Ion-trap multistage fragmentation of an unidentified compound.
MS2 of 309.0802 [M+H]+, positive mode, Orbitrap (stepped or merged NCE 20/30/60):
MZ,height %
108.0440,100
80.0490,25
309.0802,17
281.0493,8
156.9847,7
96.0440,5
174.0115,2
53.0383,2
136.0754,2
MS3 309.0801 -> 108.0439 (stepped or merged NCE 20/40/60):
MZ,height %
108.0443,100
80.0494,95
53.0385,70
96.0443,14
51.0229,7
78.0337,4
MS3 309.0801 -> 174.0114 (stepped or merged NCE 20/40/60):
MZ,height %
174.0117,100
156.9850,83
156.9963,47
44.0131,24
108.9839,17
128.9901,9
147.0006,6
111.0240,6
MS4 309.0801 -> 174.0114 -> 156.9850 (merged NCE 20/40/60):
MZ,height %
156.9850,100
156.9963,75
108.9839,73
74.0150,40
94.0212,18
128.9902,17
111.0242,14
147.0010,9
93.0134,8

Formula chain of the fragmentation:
C15H15ClFN2O2+ -(C9H9ClFNO)-> C6H6NO+
C15H15ClFN2O2+ -(C8H9NO)-> C7H6ClFNO+ -(H3N)-> C7H3ClFO+
Question: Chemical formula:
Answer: C15H14ClFN2O2
Question: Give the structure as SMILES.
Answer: C(C)Oc1ncccc1CNC(=O)c1cc(F)ccc1Cl
Question: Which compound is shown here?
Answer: 2-CHLORO-N-[(2-ETHOXYPYRIDIN-3-YL)METHYL]-5-FLUOROBENZAMIDE
